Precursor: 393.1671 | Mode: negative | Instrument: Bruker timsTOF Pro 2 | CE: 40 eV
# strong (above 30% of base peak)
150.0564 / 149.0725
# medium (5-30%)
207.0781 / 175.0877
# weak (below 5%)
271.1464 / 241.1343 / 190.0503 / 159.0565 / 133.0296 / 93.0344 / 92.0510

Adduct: [M+HCOO]-
Neutral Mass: 348.1685
Candidate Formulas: C18H24N2O5 (+1.1 ppm), C14H28F3O4P (+3.4 ppm), C17H25N4O2P (-7.5 ppm); 55 CHNOPSFCl formulas within 10 ppm
Formula: C18H24N2O5
Smiles: C1CC2(CCO1)C(O)CC2NC(=O)COc1cccc(C(=O)NC)c1
Name: 3-({[(1R,3R)-3-hydroxy-7-oxaspiro[3.5]nonan-1-yl]carbamoyl}methoxy)-N-methylbenzamide
